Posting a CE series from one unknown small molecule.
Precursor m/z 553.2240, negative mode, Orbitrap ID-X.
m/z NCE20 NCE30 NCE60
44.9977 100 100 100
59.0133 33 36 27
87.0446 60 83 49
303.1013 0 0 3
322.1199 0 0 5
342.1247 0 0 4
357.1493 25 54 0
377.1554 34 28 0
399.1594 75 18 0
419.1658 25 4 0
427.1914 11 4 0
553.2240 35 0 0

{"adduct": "[M+HCOO]-", "fragments": "87.0446 C4H7O2-; 59.0133 C2H3O2-; 44.9977 CHO2-", "formula": "C27H34F2O7", "smiles": "CCCC(=O)OC1(C(=O)COC(C)=O)CCC2C3CC(F)C4=CC(=O)C=CC4(C)C3(F)C(O)CC21C", "name": "difluprednate"}
